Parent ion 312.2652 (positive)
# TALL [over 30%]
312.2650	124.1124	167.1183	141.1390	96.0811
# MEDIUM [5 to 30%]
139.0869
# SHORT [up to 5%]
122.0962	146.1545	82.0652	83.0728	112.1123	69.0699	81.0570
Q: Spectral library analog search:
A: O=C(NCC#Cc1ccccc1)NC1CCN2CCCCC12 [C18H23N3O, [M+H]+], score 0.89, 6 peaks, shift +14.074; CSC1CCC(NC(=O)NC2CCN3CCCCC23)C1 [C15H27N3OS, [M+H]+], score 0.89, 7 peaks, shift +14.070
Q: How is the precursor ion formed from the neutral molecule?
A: [M+H]+
Q: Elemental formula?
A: C17H33N3O2
Q: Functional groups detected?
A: alcohol, tertiary amine, urea, piperidine, pyrrolidine
Q: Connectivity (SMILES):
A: C(O)(C(C)C)C(C)(C)CNC(=O)NC1CCN2CCCCC12
Q: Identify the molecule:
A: 3-(3-hydroxy-2,2,4-trimethylpentyl)-1-(octahydroindolizin-1-yl)urea
Q: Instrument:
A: Bruker timsTOF Pro 2
Q: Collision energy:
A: 20/40/60 eV combined
Q: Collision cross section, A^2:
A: 179.6
